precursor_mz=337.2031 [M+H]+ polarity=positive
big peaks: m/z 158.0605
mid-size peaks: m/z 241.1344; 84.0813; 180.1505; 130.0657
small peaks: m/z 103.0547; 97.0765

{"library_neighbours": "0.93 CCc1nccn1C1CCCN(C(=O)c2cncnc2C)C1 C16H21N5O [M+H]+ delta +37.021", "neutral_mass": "336.1950", "formula": "C20H24N4O", "fragments": "241.1344 C15H17N2O+, 180.1505 C10H18N3+, 158.0605 C10H8NO+, 130.0657 C9H8N+, 84.0813 C5H10N+", "diagnostic_ions": "130.0657 = indolylmethyl (quinolinium)", "smiles": "Cc1cc(C)n(CC2CCCN2C(=O)c2c(C)[nH]c3ccccc23)n1", "instrument": "Bruker timsTOF Pro 2", "collision_energy": "40 eV", "ccs": "183.2"}
